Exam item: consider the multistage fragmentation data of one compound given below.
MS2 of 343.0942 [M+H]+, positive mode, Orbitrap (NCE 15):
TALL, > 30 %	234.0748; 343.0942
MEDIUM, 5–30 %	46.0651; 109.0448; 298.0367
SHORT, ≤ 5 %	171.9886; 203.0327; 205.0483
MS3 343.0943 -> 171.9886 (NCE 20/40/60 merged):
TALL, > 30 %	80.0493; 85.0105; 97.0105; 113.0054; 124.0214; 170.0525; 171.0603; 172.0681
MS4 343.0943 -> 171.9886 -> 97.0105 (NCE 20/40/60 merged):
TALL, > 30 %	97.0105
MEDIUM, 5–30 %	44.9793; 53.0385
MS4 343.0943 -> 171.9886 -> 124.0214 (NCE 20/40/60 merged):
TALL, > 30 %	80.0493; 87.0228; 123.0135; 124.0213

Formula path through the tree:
C15H20FN2O2S2+ -(C9H14FNO)-> C6H6NOS2+ -(CHNOS)-> C5H5S+
C15H20FN2O2S2+ -(C9H14FNO)-> C6H6NOS2+ -(OS)-> C6H6NS+
Formula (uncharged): C15H19FN2O2S2
What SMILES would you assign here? CN(C)C(CNS(=O)(=O)Cc1ccc(F)cc1)c1ccsc1
